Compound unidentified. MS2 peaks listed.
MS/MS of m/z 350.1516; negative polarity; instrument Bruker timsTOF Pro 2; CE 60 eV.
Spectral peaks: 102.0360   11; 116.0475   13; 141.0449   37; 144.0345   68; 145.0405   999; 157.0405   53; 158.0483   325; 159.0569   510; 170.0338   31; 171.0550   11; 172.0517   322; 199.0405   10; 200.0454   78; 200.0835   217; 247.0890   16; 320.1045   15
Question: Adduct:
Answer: [M-H]-
Question: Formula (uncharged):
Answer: C20H21N3O3
Question: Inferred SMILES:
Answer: CCN(Cc1nc2ccccc2c(=O)[nH]1)C(=O)c1cccc(COC)c1
